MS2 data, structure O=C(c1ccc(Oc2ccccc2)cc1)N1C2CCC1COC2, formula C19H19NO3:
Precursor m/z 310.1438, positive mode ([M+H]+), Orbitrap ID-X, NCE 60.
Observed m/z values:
115.054 6
141.069 54
169.065 4
197.060 100
